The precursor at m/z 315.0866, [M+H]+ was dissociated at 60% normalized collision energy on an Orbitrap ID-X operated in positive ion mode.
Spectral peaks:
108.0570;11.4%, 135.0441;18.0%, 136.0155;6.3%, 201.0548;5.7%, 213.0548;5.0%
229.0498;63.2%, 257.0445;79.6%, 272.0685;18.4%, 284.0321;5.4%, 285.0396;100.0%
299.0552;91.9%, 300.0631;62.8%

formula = C17H14O6
name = Ermanin
smiles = COc1ccc(-c2oc3cc(O)cc(O)c3c(=O)c2OC)cc1
